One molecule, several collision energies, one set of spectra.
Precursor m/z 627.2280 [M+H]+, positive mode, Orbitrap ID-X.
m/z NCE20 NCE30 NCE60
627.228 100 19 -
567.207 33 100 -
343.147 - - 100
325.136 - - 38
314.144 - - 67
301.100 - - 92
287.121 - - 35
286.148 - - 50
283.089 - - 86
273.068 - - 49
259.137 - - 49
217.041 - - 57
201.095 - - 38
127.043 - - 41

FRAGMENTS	567.207 C29H29F2N4O6+
FORMULA	C31H32F2N4O8
SMILES	CC(=O)NCC1CN(c2ccc(OCC3(O)CCN(c4cc5c(cc4F)c(=O)c(C(=O)O)cn5C4CC4)CC3)c(F)c2)C(=O)O1
